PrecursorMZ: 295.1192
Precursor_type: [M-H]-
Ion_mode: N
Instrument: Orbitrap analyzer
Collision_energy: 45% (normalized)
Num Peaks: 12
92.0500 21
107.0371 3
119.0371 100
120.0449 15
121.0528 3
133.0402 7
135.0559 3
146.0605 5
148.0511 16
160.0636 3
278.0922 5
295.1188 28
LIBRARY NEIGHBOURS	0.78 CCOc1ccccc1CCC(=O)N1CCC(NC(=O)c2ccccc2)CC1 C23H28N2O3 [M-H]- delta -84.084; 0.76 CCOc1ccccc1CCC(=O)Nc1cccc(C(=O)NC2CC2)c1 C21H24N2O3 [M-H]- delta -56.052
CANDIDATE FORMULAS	C11H17ClN8 (0.0 ppm), C16H24OS2 (-1.3 ppm), C15H20O6 (+1.6 ppm), C13H22F2O3S (+2.4 ppm), C16H16N4O2 (-2.9 ppm); 14 CHNOPSFCl formulas within 5 ppm
FORMULA	C16H16N4O2
FRAGMENTS	278.0922 C16H12N3O2-, 148.0511 C7H6N3O-, 146.0605 C9H8NO-, 133.0402 C7H5N2O-, 120.0449 C7H6NO-, 92.0500 C6H6N-
GROUPS	lactam, phenol, aniline nitrogen, benzene ring
SMILES	Oc1cc(N)c(N=Nc2ccc3c(c2)CCC(=O)N3)cc1C
